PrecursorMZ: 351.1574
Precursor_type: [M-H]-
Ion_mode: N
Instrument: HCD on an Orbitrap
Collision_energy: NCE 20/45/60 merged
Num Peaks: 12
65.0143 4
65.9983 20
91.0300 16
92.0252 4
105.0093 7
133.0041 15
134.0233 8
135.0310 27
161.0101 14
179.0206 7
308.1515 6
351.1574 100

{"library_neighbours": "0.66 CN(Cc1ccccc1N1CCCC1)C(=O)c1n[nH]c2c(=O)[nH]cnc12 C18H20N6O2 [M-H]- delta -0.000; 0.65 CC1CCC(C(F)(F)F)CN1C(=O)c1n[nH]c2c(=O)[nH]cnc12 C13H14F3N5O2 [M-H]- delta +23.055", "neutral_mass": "352.1648", "formula": "C18H20N6O2", "precursor_ion": "C18H19N6O2-", "fragments": "161.0101 C6HN4O2-; 135.0310 C5H3N4O-; 91.0300 C5H3N2-", "smiles": "C1CN(C(=O)c2[nH]nc3c(=O)[nH]cnc23)CCN1c1cccc(C)c1C"}
